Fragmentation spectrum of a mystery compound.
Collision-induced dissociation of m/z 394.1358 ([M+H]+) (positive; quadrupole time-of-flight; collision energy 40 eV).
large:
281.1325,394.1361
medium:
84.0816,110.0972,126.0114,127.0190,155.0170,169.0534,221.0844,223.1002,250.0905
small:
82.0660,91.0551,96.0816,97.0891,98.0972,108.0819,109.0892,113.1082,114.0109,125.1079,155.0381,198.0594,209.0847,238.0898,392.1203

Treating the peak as [M+H]+ leaves a neutral of 394.1358 - 1.0073 = 393.1285 Da.
Of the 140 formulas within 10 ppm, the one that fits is C19H24ClN3O2S (+1.9 ppm, RDBE 9).
Fragment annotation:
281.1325 C14H21N2O2S+, loss of C5H4ClN
250.0905 C13H16NO2S+, loss of C6H9ClN2
223.1002 C12H16ClN2+, loss of C7H9NO2S
169.0534 C8H10ClN2+, loss of C11H15NO2S
110.0972 C7H12N+, loss of C12H13ClN2O2S
Pretty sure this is S(=O)(=O)(NCC1CCCN(Cc2ncccc2Cl)C1)c1ccc(C)cc1 - formula checks out as C19H24ClN3O2S.
